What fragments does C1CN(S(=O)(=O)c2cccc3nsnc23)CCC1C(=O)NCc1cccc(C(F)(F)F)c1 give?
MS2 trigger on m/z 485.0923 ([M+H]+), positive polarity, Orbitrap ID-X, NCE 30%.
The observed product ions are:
MODERATE: 176.068 [C8H9F3N+], 133.101, 110.060 [C6H8NO+], 98.060 [C5H8NO+], 67.054 [C5H7+] | INTENSE: 310.031 [C12H12N3O3S2+], 282.037 [C11H12N3O2S2+], 227.990 [C7H6N3O2S2+]
